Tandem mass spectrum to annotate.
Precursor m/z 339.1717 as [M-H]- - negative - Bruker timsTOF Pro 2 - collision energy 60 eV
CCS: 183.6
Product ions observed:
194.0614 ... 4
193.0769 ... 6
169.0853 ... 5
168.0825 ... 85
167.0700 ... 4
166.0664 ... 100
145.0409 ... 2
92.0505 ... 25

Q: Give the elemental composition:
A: C20H24N2O3
Q: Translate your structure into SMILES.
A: COC1(CNC(=O)c2ccccc2Nc2ccccc2)CCOCC1
